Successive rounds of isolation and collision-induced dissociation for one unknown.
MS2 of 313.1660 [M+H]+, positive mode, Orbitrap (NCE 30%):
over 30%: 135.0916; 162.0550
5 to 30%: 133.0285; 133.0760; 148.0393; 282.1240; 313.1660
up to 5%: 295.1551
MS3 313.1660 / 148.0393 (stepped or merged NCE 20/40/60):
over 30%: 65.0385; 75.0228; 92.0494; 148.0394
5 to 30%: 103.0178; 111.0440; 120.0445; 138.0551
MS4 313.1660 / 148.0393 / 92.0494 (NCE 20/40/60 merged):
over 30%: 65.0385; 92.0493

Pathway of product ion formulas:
C17H21N4O2+, minus C9H15N3 gives C8H6NO2+, minus C2O2 gives C6H6N+
1. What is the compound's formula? C17H20N4O2
2. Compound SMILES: CNC(=O)c1cccc(C(=O)N2CCCCC2c2ccn[nH]2)c1
